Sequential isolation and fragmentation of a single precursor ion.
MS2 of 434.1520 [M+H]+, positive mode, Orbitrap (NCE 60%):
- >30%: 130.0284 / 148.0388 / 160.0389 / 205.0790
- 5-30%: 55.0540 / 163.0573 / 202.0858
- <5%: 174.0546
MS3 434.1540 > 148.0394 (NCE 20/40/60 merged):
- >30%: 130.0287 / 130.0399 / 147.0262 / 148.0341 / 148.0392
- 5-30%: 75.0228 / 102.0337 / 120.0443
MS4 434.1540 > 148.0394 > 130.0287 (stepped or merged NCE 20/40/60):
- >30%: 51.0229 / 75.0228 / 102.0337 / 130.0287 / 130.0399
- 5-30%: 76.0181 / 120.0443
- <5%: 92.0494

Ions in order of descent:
C24H24N3O3S+ -(C16H18N2OS)-> C8H6NO2+ -(H2O)-> C8H4NO+
- From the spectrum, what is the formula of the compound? C24H23N3O3S
- What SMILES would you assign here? Cc1ccc(-c2nc(NC(=O)C(C(C)C)N3C(=O)c4ccccc4C3=O)sc2C)cc1
